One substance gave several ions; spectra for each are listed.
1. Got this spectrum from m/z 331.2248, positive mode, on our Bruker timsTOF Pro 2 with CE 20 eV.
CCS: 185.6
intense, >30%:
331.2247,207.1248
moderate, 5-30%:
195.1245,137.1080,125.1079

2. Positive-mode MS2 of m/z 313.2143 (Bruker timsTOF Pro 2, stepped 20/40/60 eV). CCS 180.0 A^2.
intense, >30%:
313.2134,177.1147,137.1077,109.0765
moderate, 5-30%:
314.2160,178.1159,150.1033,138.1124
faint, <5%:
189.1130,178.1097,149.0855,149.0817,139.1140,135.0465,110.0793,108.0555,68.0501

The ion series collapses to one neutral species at 330.2175 from 331.2248 as [M+H]+; 330.2176 from 313.2143 as [M+H-H2O]+.
{"formula": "C17H26N6O", "fragments": "from the [M+H]+ precursor, 207.1248 C10H15N4O+, 195.1245 C9H15N4O+, 137.1080 C8H13N2+, 125.1079 C7H13N2+", "smiles": "C(Nc1cc(N2CCCC2CO)ncn1)c1c(C)nn(CC)c1C"}
